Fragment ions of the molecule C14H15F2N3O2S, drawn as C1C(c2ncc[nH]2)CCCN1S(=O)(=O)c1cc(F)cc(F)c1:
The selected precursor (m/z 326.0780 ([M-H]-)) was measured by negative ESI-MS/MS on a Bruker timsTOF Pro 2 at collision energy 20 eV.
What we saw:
(113.021, 7%) (C6H3F2-) / (128.032, 5%) / (176.982, 42%) (C6H3F2O2S-) / (191.994, 20%) (C6H4F2NO2S-) / (193.059, 47%) / (262.116, 70%) / (306.072, 31%) (C14H13FN3O2S-) / (326.078, 100%) (C14H14F2N3O2S-)
